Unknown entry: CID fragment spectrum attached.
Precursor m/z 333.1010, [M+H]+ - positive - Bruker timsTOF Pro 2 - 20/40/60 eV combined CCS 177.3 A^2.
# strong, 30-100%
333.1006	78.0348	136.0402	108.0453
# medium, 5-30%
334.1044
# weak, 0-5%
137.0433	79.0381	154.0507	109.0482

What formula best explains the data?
C17H17ClN2O3
Which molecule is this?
2-[3-(4-chlorophenoxy)pyrrolidine-1-carbonyl]-3-methoxypyridine
Which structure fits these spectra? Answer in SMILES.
COc1cccnc1C(=O)N1CCC(Oc2ccc(Cl)cc2)C1
